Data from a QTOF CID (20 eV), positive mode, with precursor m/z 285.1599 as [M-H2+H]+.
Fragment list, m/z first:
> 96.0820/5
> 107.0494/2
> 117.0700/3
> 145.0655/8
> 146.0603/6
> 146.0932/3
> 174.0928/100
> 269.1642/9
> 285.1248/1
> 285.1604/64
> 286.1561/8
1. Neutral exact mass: 286.1681
2. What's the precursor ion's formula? C17H21N2O2+
3. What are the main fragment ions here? 269.1642 C17H21N2O+, 174.0928 C11H12NO+, 146.0603 C9H8NO+, 145.0655 C10H9O+, 96.0820 C6H10N+
4. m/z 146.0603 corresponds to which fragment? C9H8NO+
5. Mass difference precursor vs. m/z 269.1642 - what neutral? O
6. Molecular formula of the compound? C17H22N2O2
7. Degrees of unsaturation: 8
8. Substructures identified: alcohol; tertiary amine; nitrile; benzene ring; pyrrolidine
9. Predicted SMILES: N#CCCCOc1cccc(CN2CC(O)C3(CC3)C2)c1
